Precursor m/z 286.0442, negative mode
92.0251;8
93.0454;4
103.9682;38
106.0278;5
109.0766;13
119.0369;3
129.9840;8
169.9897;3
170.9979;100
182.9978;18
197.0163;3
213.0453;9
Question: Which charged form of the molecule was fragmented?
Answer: [M-H]-
Question: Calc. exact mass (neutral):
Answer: 287.0511
Question: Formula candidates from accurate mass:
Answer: C9H10F5N3S (-0.3 ppm), C7H7F2N9S (+0.5 ppm), C9H13N5O2S2 (+1.4 ppm), C9H8ClF2N7 (+5.9 ppm); 44 CHNOPSFCl formulas within 10 ppm
Question: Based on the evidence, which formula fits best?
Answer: C9H13N5O2S2
Question: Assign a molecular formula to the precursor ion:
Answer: C9H12N5O2S2-
Question: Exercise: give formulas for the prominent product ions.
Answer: 109.0766 C6H9N2-; 93.0454 C5H5N2-
Question: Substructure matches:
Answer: sulfonamide; pyrazole
Question: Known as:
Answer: N-(5-methyl-1,3,4-thiadiazol-2-yl)-1-(propan-2-yl)-1H-pyrazole-4-sulfonamide
Question: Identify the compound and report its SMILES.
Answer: Cc1nnc(NS(=O)(=O)c2cnn(C(C)C)c2)s1
Question: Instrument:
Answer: Bruker timsTOF Pro 2
Question: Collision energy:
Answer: 60 eV
Question: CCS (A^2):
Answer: 164.8
